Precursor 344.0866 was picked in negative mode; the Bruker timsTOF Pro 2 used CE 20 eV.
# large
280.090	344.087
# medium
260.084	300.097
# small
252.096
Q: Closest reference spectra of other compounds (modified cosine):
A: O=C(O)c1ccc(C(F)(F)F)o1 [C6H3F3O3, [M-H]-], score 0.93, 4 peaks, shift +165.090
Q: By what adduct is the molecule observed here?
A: [M-H]-
Q: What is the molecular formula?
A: C14H14F3N3O4
Q: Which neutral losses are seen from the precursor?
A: CO2 (carbon dioxide) to 300.097
Q: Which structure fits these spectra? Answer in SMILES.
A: CN(C(=O)c1ccc(C(=O)O)cn1)C1CCN(CC(F)(F)F)C1=O
